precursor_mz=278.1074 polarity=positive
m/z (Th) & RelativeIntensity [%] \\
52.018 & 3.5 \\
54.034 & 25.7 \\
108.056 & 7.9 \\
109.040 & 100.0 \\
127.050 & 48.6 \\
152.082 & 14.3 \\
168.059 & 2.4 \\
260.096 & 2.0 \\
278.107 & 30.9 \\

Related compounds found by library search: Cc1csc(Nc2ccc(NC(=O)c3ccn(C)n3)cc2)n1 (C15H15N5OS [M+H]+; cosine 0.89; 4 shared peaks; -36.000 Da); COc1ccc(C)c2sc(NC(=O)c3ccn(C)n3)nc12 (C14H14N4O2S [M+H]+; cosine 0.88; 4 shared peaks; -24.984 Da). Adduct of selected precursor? [M+H]+. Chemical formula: C12H15N5OS. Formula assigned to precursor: C12H16N5OS+. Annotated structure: Cn1ccc(C(=O)N2CCN(c3nccs3)CC2)n1. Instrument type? Orbitrap ID-X, MSn scans merged into one pseudo-MS2. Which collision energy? NCE 20/30/40/60 merged.
